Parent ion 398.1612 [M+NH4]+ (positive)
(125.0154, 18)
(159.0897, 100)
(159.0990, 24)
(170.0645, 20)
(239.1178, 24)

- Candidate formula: C20H17FN4O3
- Fragment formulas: 159.0897 C10H11N2+
- What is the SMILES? O=C1Nc2cc(NC(=O)c3ccn(-c4ccc(F)cc4C)n3)ccc2OC1C
- Instrument: Bruker timsTOF Pro 2
- Energy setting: 40 eV
- CCS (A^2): 192.3
